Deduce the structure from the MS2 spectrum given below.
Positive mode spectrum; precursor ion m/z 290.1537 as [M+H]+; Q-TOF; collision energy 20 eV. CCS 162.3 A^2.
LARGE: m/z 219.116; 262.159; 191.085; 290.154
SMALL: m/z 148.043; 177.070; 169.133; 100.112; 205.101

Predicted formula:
C12H23N3O3S
Top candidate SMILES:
CCC1C(=O)NCCCN1CCN1CCCS1(=O)=O
